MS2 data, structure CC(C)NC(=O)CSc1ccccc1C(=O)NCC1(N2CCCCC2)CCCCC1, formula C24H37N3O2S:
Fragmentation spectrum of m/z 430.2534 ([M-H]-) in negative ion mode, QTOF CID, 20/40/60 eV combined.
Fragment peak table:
strong (>30%): 430.2546 149.0070 100.0773
medium (5-30%): 331.1862 345.2003 356.2703
weak (<5%): 208.0795 123.0270 269.1695 178.0869
